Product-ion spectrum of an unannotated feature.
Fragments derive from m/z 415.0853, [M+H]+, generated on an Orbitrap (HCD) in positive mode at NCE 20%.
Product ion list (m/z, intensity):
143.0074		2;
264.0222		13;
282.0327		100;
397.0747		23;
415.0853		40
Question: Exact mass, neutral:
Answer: 414.0783
Question: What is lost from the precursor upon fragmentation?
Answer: H2O (water) to 397.0747
Question: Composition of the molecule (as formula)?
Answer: C21H16ClFN2O4
Question: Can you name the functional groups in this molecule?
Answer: amide; benzene ring; pyridine; aryl fluoride; aryl chloride
Question: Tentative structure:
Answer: O=C(Nc1ccc2c(c1)OCCO2)c1cccn(Cc2c(F)cccc2Cl)c1=O
